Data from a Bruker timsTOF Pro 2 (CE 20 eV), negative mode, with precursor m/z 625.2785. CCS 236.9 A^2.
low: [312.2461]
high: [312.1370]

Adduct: [2M-H]-
Formula: C17H19N3O3
